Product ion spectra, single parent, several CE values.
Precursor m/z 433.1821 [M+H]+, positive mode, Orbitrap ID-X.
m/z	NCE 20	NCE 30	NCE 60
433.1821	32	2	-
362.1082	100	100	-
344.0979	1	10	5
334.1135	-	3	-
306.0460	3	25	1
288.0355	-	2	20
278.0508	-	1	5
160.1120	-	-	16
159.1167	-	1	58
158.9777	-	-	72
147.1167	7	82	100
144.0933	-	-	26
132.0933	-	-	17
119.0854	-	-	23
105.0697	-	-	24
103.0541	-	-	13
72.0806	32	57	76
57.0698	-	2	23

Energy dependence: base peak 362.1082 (C18H21ClN3OS+) at low CE -> 147.1167 (C11H15+) at high CE.
Fragments	362.1082 C18H21ClN3OS+, 344.0979 C18H19ClN3S+, 306.0460 C14H13ClN3OS+, 288.0355 C14H11ClN3S+, 160.1120 C11H14N+, 159.1167 C12H15+, 158.9777 C5H4ClN2S+, 147.1167 C11H15+
Formula	C22H29ClN4OS
Smiles	CSc1ncc(Cl)c(C(=O)NCC(c2ccc(C(C)(C)C)cc2)N2CCCC2)n1
